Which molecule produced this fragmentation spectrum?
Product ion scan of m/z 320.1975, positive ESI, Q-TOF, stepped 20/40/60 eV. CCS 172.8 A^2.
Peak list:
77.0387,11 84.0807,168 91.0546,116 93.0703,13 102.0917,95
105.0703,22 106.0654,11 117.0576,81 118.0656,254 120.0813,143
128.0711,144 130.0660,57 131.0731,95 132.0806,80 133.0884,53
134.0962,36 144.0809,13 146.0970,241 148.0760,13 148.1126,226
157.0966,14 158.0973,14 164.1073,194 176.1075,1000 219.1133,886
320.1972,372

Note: [M+H]+ assumed; M = 320.1975 - 1.0073 = 319.1902 Da.
Only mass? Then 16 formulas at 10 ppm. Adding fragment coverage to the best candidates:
C17H25N3O3 +2.0 ppm, 95%
C15H22FN7 -5.8 ppm, 37%
C10H22FN9O2 +6.8 ppm, 81%
With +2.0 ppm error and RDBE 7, C17H25N3O3 fits the fragments better than the alternatives.
MS2 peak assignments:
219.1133 C12H15N2O2+, loss of C5H11NO
176.1075 C11H14NO+, loss of C6H12N2O2
164.1073 C10H14NO+, loss of C7H12N2O2
148.1126 C10H14N+, loss of C7H12N2O3
146.0970 C10H12N+, loss of C7H14N2O3
128.0711 C6H10NO2+, loss of C11H16N2O
120.0813 C8H10N+, loss of C9H16N2O3
118.0656 C8H8N+, loss of C9H18N2O3
84.0807 C5H10N+, loss of C12H16N2O3; tetrahydropyridinium (piperidine type)
Proposed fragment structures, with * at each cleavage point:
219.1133 *C(=O)NCc1ccccc1N1CCOCC1
176.1075 *Cc1ccccc1N1CCOCC1
164.1073 *c1ccccc1N1CCOCC1
128.0711 *C(=O)N1CCCC(O)C1
These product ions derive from O=C(NCc1ccccc1N1CCOCC1)N1CCCC(O)C1, molecular formula C17H25N3O3.
